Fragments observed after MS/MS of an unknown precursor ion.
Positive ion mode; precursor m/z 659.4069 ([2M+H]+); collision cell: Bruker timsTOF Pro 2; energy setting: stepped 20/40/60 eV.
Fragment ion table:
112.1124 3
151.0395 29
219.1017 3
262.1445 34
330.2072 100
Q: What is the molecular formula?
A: C20H27NO3
Q: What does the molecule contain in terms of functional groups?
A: amide; methoxy; benzene ring; pyrrolidine
Q: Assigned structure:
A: COc1cc(C(=O)N2CCCC2C2CC2)ccc1OC1CCCC1
